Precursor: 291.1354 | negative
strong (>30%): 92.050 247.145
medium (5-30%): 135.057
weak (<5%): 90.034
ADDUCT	[M-H]-
FORMULA	C15H20N2O4
PRECURSOR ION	C15H19N2O4-
NEUTRAL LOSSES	CO2 (carbon dioxide) to 247.145
SMILES	CCC1(NC(=O)c2ccc(C(=O)O)c(C)n2)CCOCC1
INSTRUMENT	Bruker timsTOF Pro 2
COLLISION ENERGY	40 eV
CCS	178.2
